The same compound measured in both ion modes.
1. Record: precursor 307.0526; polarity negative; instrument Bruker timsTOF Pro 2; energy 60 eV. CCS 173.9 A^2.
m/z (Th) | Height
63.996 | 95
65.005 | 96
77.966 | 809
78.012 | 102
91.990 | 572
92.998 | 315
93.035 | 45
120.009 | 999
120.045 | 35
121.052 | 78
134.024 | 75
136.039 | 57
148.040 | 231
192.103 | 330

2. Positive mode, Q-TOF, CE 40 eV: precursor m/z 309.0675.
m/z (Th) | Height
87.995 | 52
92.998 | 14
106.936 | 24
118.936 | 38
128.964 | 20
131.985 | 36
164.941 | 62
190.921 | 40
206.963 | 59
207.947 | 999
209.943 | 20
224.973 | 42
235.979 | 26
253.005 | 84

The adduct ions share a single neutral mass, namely 308.0599 from 307.0526 as [M-H]-; 308.0602 from 309.0675 as [M+H]+.
1. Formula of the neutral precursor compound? C11H17ClN2O4S
2. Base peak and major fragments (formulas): from the [M+H]+ precursor, 253.005 C7H10ClN2O4S+, 224.973 C5H6ClN2O4S+, 207.947 C5H3ClNO4S+, 206.963 C5H4ClN2O3S+, 164.941 C4H2ClO3S+
3. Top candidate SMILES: CCCCN(CC)C(=O)c1cc(S(N)(=O)=O)c(Cl)o1
